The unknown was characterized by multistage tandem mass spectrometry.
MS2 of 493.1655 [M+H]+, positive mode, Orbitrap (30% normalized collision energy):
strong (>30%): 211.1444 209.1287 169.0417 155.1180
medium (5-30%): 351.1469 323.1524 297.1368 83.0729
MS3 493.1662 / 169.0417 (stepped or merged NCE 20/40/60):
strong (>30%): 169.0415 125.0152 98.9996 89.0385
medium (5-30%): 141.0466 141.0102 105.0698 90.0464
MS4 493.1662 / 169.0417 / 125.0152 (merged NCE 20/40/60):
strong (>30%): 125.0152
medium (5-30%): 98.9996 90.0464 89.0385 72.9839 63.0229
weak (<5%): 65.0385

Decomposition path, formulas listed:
C25H31Cl2N2O4+, minus C16H21ClN2O3 gives C9H10ClO+, minus C2H4O gives C7H6Cl+
Composition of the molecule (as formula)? C25H30Cl2N2O4. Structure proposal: c1(OC(C)C(=O)N2CCCN(C(=O)C(C)Oc3ccc(Cl)cc3C)CC2)ccc(Cl)cc1C. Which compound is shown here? 1,4-bis[2-(4-chloro-2-methylphenoxy)propanoyl]-1,4-diazepane.
